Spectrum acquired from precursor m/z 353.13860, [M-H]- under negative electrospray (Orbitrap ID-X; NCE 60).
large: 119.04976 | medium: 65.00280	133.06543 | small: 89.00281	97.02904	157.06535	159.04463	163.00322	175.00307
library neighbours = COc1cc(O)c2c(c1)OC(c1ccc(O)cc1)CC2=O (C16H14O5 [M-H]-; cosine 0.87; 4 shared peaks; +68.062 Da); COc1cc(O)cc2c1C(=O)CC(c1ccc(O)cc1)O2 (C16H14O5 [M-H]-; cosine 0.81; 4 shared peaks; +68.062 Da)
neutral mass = 354.1467
formula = C21H22O5
precursor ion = C21H21O5-
np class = Shikimates and Phenylpropanoids; Flavonoids; Flavanones
groups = ketone; phenol; methoxy; benzene ring; prenyl
smiles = c1cc(O)ccc1C1CC(=O)c2c(OC)cc(O)c(CC=C(C)C)c2O1
name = Isoxanthohumol(Sophora)
main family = Cannabaceae
